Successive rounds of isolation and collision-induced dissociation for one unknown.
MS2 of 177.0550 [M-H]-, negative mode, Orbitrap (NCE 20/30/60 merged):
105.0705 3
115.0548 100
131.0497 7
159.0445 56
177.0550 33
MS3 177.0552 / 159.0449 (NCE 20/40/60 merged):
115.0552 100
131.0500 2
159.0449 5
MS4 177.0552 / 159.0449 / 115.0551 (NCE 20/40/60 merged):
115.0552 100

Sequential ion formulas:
C10H9O3-, minus H2O gives C10H7O2-, minus CO2 gives C9H7-
FORMULA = C10H10O3
NAME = 2-hydroxy-2,3-dihydro-1H-indene-2-carboxylic acid
SMILES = C1c2ccccc2CC1(O)C(=O)O
